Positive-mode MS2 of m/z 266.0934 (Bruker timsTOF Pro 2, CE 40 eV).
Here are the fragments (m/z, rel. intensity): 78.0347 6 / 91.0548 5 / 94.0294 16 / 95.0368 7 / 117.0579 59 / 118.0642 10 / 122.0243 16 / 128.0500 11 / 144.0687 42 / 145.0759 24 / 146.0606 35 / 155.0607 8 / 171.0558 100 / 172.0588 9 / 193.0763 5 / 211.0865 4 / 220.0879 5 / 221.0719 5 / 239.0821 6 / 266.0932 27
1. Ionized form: [M+H]+
2. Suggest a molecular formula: C15H11N3O2
3. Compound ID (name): 2-oxo-N-(quinolin-3-yl)-1,2-dihydropyridine-4-carboxamide
4. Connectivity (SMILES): O=C(Nc1cnc2ccccc2c1)c1cc[nH]c(=O)c1
